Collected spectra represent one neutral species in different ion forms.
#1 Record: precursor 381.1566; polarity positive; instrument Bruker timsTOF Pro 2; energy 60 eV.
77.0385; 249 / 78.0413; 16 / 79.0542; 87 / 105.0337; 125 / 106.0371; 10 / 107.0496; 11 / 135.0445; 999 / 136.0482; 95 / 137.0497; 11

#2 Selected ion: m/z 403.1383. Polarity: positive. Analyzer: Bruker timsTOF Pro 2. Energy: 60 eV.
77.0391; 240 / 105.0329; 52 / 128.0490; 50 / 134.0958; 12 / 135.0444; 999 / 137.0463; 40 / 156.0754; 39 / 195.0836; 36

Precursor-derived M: 380.1493 from 381.1566 as [M+H]+, 380.1491 from 403.1383 as [M+Na]+.
Q: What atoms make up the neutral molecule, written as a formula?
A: C20H20N4O4
Q: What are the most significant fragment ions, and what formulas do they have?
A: from the [M+H]+ precursor, 135.0445 C8H7O2+; 105.0337 C7H5O+; 79.0542 C6H7+; 77.0385 C6H5+
Q: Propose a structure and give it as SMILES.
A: CCN(Cc1ccc2c(c1)OCO2)C(=O)CCc1nc(-c2ccccn2)no1
